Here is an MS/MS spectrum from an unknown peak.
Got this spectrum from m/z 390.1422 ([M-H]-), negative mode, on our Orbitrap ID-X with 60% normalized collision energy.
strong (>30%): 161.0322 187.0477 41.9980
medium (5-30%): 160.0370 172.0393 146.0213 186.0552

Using [M-H]-, the arithmetic 390.1422 + 1.0073 gives 391.1495 Da for M.
Mass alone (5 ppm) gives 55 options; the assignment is C20H20F3N3O2, error -3.3 ppm, RDBE 11.
Fragment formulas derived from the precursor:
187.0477 C8H6F3N2-, loss of C12H13NO2
172.0393 C10H6NO2-, loss of C10H13F3N2
161.0322 C6H4F3N2-, loss of C14H15NO2
160.0370 C7H5F3N-, loss of C13H14N2O2
41.9980 CNO-, loss of C19H19F3N2O; cyanate
These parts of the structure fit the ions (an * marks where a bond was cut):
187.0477 *CCN(*)c1ccnc(C(F)(F)F)c1
161.0322 *N(*)c1ccnc(C(F)(F)F)c1
With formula C20H20F3N3O2, the structure that explains the spectrum is c1ccc(C(CC)C(=O)N2CCN(c3ccnc(C(F)(F)F)c3)C(=O)C2)cc1.
